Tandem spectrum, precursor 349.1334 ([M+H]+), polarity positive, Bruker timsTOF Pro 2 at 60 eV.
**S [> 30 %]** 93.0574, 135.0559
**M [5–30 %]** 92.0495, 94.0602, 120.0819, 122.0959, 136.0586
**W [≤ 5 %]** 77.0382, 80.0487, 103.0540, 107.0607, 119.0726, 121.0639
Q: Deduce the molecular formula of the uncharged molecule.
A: C16H20N4O3S
Q: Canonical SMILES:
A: c1ccncc1CNC(=O)N(C)C(C)c1ccc(S(N)(=O)=O)cc1
